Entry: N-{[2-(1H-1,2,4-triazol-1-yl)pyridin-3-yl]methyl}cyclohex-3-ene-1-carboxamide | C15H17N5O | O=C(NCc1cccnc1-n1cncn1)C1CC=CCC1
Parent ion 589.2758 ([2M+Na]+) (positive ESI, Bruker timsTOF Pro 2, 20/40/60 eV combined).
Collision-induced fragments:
s above 30% of base peak: 306.132 [C15H17N5NaO+] | w below 5%: 221.082 / 222.091
